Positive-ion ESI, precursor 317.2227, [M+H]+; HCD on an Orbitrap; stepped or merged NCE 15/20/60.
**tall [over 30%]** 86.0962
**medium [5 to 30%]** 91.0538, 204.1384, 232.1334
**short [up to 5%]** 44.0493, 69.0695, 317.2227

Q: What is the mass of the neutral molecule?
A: 316.2151
Q: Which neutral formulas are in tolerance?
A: C12H28N8S (-1.1 ppm), C19H28N2O2 (+1.1 ppm), C16H29FN2O3 (-2.5 ppm), C14H29ClN6 (+3.8 ppm); 7 CHNOPSFCl formulas within 5 ppm
Q: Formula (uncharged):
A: C19H28N2O2
Q: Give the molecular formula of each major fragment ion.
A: 204.1384 C13H18NO+; 91.0538 C7H7+; 86.0962 C5H12N+
Q: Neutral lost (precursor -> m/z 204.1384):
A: C6H11NO
Q: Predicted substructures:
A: amide, benzene ring, piperidine
Q: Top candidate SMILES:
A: CC(C)CC(NC(=O)Cc1ccccc1)C(=O)N1CCCCC1
